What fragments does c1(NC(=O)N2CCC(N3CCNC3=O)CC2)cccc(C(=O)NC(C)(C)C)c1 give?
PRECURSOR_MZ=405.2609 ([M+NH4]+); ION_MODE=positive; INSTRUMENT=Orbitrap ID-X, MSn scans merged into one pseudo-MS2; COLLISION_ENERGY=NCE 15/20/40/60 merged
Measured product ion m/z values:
196.108  100.0, 125.071  44.0, 87.055  40.1, 388.234  33.7, 168.077  19.1, 332.172  14.4, 153.102  7.1, 84.081  5.8.
